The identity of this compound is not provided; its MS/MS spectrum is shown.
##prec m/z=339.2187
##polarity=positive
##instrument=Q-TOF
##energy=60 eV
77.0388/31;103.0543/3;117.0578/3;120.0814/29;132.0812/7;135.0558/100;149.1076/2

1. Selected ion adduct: [M+H-H2O]+
2. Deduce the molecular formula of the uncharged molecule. C20H28N4O2
3. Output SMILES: CCC(c1ccncc1)N(C)C(=O)NCc1ccc(OC(C)(C)C)nc1
4. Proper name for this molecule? 3-{[6-(tert-butoxy)pyridin-3-yl]methyl}-1-methyl-1-[1-(pyridin-4-yl)propyl]urea
